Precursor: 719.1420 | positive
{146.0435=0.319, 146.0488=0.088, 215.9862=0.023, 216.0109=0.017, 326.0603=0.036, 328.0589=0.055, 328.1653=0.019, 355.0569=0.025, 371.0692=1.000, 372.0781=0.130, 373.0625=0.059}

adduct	[2M+Na]+
formula	C16H16N2O5S
name	7-[(2-hydroxy-6-methylpyridin-3-yl)sulfamoyl]-2,3-dihydro-1H-indene-5-carboxylic acid
smiles	Cc1ccc(NS(=O)(=O)c2cc(C(=O)O)cc3c2CCC3)c(O)n1
instrument	Bruker timsTOF Pro 2
collision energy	stepped 20/40/60 eV
ccs	253.0
